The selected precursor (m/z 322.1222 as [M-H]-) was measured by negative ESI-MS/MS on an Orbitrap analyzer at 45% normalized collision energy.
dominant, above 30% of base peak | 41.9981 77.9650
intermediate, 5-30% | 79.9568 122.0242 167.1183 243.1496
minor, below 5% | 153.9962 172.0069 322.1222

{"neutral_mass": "323.1304", "formula": "C15H21N3O3S", "precursor_ion": "C15H20N3O3S-", "fragments": "167.1183 C9H15N2O-; 153.9962 C6H4NO2S-; 79.9568 O3S-; 77.9650 NO2S-; 41.9981 CNO-", "diagnostic_ions": "41.9981 = cyanate", "name": "rac-(1R,2S)-2-(piperidin-4-yl)-N-[(pyridin-2-yl)methanesulfonyl]cyclopropane-1-carboxamide", "smiles": "O=C(NS(=O)(=O)Cc1ccccn1)C1CC1C1CCNCC1"}
